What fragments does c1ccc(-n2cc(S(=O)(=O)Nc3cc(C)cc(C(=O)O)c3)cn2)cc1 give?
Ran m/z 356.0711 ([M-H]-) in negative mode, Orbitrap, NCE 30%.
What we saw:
s (>30%)	141.0453 [C9H5N2-], 143.0608 [C9H7N2-]
m (5-30%)	148.0398 [C8H6NO2-], 221.1078, 312.0808 [C16H14N3O2S-], 356.0708 [C17H14N3O4S-]
w (<5%)	149.0477 [C8H7NO2-], 237.1028
